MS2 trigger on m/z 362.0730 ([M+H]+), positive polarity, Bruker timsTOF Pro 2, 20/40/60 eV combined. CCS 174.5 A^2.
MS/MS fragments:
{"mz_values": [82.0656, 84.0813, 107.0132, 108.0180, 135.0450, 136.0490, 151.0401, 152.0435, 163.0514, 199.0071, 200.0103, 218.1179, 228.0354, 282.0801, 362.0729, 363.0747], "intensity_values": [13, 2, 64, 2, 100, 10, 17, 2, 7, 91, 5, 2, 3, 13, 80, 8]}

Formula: C14H19NO6S2
Smiles: CS(=O)(=O)C1CCN(S(=O)(=O)c2ccc3c(c2)OCCO3)CC1
